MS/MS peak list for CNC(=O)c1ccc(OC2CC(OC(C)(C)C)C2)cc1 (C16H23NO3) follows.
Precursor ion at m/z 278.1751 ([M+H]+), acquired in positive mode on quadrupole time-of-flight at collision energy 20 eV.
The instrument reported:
121.029:9[C7H5O2+] 147.081:3[C10H11O+] 152.071:37[C8H10NO2+] 191.071:2[C11H11O3+] 222.113:100[C12H16NO3+] 278.175:3[C16H24NO3+]
